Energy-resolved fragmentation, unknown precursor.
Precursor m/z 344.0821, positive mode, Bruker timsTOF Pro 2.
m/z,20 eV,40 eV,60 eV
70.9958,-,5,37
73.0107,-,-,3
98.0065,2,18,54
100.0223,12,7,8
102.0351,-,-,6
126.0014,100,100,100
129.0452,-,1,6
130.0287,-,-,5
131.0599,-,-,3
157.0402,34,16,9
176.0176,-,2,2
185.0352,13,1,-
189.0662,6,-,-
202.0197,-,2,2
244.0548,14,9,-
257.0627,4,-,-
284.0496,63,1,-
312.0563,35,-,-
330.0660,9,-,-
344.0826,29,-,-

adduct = [M+H]+
fragments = 312.0563 C14H10N5O2S+; 185.0352 C10H5N2O2+; 157.0402 C9H5N2O+; 126.0014 C5H4NOS+; 100.0223 C4H6NS+; 98.0065 C4H4NS+
formula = C15H13N5O3S
smiles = COC(=O)c1cn(-c2cccc(NC(=O)c3scnc3C)c2)nn1
